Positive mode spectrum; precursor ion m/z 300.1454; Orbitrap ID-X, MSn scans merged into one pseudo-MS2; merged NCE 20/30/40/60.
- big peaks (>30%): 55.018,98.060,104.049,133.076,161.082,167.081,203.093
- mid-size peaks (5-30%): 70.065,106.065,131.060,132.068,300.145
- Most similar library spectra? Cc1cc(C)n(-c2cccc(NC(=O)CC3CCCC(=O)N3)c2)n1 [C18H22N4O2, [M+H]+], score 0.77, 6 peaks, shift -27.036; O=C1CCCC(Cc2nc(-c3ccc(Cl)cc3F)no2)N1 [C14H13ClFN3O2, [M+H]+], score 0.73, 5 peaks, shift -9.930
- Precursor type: [M+H]+
- Determine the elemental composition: C15H17N5O2
- Peak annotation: 203.093 C10H11N4O+, 161.082 C8H9N4+, 98.060 C5H8NO+, 70.065 C4H8N+, 55.018 C3H3O+
- What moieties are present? amide, lactam, benzene ring
- Best-matching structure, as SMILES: O=C(CC1CCCC(=O)N1)Nc1cn(-c2ccccc2)nn1
